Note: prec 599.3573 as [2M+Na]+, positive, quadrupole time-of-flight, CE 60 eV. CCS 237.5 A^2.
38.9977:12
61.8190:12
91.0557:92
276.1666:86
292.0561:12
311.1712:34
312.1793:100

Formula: C17H24N2O2
Precursor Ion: C34H48N4NaO4+
Groups: urea; benzene ring
Name: 1-[(2,4-dimethylphenyl)methyl]-3-{6-oxaspiro[2.5]octan-1-yl}urea
Smiles: Cc1ccc(CNC(=O)NC2CC23CCOCC3)c(C)c1
